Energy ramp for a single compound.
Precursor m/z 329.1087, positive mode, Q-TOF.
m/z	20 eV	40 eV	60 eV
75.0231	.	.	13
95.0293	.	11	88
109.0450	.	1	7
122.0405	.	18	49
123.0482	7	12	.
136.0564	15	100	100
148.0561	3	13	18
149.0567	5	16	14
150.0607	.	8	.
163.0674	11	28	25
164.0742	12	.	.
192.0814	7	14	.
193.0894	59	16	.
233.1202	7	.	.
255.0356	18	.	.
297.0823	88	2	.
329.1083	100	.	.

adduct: [M+H]+
formula: C13H17FN4O3S
smiles: COC(C)CS(=O)(=O)Nc1nnn(-c2ccc(F)cc2)c1C
